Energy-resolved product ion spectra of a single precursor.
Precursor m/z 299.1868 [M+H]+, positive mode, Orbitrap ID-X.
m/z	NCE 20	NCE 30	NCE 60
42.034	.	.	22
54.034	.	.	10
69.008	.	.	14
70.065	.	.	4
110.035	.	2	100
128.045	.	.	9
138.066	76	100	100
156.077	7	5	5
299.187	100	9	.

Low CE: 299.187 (C17H23N4O+) most intense. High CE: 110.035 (C4H4N3O+) most intense.
1. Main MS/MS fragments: 138.066 C6H8N3O+; 110.035 C4H4N3O+; 42.034 C2H4N+
2. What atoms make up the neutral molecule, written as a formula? C17H22N4O
3. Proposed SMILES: CCn1nc(C)c(C(=O)N2CCCCCc3ccccc32)n1
